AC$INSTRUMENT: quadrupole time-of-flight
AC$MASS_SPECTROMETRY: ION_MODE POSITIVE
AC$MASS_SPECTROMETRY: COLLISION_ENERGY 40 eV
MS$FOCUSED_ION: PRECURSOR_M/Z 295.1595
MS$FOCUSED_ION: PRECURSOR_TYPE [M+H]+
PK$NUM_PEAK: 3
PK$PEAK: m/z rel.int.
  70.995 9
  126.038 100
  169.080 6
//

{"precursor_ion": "C14H23N4OS+", "formula": "C14H22N4OS", "groups": "secondary amine; thiazole", "smiles": "CCc1nc(CNC(C)c2nc(C(C)(C)C)no2)cs1"}
